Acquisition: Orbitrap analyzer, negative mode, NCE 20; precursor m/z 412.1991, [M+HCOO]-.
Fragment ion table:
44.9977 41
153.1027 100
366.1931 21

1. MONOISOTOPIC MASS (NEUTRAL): 367.2008
2. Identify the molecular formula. C20H25N5O2
3. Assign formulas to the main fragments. 366.1931 C20H24N5O2-, 153.1027 C8H13N2O-
4. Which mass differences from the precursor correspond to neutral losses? CH2O2 (formic acid from the adduct) to 366.1931
5. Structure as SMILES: O=C(NC1CC1)C1CCCN1C(=O)NCc1cnn(Cc2ccccc2)c1
